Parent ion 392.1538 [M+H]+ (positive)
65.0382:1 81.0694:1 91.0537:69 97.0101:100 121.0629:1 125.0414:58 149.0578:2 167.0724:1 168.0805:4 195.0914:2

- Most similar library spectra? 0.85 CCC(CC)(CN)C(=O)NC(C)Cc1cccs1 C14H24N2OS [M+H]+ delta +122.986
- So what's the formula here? C21H21N5OS
- Structure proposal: C(c1ccccc1)n1nnc(C(=O)NC(CC)c2cccs2)c1-n1cccc1
- Instrument: Orbitrap ID-X
- Energy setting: NCE 60
